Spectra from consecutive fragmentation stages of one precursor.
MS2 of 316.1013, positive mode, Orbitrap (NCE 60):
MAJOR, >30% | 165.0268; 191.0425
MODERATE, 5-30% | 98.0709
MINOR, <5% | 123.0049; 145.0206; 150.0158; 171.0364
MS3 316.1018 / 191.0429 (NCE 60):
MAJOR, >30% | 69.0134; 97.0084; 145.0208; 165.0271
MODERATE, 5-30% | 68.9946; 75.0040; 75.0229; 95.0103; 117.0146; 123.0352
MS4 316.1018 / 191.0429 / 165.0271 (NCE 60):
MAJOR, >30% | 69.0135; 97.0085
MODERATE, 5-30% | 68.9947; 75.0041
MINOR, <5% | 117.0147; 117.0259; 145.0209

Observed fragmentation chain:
C12H13F3N5O2+, minus C5H7N3O gives C7H6F3N2O+, minus C2H2 gives C5H4F3N2O+
1. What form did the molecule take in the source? [M+H]+
2. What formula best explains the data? C12H12F3N5O2
3. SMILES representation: n1(C(C)C(=O)Nc2cc(C)[nH]n2)nc(C(F)(F)F)ccc1=O
